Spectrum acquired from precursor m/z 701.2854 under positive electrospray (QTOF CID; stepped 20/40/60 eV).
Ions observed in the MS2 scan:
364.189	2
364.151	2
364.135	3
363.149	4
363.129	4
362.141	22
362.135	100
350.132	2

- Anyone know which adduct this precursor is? [2M+Na]+
- Based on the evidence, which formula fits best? C20H21NO4
- Identify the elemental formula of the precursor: C40H42N2NaO8+
- Annotated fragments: 362.135 C20H21NNaO4+
